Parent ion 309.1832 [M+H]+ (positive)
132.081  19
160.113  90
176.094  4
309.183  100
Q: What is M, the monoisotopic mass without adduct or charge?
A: 308.1749
Q: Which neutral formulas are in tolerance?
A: C14H21FN6O (-0.5 ppm), C14H29FN2S2 (+1.0 ppm), C16H24F4O (-1.3 ppm), C17H20N6 (+3.2 ppm), C16H30ClFS (+6.0 ppm); 23 CHNOPSFCl formulas within 10 ppm
Q: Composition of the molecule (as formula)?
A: C17H20N6
Q: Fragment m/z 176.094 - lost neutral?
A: C9H11N
Q: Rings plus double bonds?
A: 11
Q: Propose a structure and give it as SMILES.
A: c1ccc2c(c1)N(CCNc1cc(C)nc3ncnn13)CCC2
Q: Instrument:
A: Bruker timsTOF Pro 2
Q: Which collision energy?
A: 20 eV
Q: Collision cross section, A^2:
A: 167.1
